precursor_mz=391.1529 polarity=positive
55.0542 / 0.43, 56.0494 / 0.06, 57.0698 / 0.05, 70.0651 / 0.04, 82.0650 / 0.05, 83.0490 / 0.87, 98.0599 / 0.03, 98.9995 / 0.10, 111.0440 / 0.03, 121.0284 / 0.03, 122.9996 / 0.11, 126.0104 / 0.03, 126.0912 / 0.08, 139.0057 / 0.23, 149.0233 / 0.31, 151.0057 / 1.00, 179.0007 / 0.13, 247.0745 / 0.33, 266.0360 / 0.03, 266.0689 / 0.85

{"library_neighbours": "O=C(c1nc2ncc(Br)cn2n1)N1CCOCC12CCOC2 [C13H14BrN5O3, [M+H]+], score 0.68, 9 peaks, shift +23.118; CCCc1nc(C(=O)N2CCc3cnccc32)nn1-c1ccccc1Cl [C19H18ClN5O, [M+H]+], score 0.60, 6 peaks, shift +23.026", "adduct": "[M+H]+", "formula": "C19H23ClN4O3", "smiles": "CCCc1nc(C(=O)N2CCOCC23CCOC3)nn1-c1ccccc1Cl", "instrument": "Orbitrap ID-X", "collision_energy": "NCE 60%"}
